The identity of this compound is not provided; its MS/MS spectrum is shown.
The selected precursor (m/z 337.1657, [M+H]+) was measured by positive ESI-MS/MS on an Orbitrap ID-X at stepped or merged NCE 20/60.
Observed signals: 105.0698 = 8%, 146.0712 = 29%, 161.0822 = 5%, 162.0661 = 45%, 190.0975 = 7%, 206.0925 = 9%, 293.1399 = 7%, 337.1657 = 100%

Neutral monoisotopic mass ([M+H]+): 337.1657 - 1.0073 = 336.1584 Da
Mass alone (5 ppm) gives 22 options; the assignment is C19H20N4O2, error -0.6 ppm, RDBE 12.
Reading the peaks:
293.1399 C17H17N4O+, loss of C2H4O
162.0661 C8H8N3O+, loss of C11H13NO
161.0822 C8H9N4+, loss of C11H12O2
105.0698 C8H9+, loss of C11H12N4O2
Bond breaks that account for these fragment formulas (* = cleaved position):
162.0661 *Cc1nc(-c2ccnc(*)c2)no1
105.0698 *Cc1ccc(C)cc1
Structure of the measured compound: 4-(4-{5-[(4-METHYLPHENYL)METHYL]-1,2,4-OXADIAZOL-3-YL}PYRIDIN-2-YL)MORPHOLINE, C19H20N4O2, Cc1ccc(Cc2nc(-c3ccnc(N4CCOCC4)c3)no2)cc1.
